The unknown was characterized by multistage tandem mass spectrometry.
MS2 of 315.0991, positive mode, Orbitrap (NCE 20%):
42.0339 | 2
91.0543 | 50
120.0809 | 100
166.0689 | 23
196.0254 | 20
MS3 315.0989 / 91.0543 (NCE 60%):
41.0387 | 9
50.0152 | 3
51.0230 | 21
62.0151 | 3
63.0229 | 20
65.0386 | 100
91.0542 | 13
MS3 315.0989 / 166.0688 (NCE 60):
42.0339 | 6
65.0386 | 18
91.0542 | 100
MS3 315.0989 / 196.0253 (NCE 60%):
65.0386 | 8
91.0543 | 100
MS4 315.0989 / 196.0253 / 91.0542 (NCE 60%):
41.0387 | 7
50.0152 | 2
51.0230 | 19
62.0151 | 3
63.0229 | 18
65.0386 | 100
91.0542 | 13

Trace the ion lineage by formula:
C17H19N2S2+, minus C10H12N2S2 gives C7H7+
C17H19N2S2+, minus C8H7NS gives C9H12NS+
C17H19N2S2+, minus C8H9N gives C9H10NS2+, minus C2H3NS2 gives C7H7+
ADDUCT	[M+H]+
FORMULA	C17H18N2S2
CLASS	Benzylamines
SMILES	S=C1SCN(Cc2ccccc2)CN1Cc1ccccc1
NAME	Sulbentine
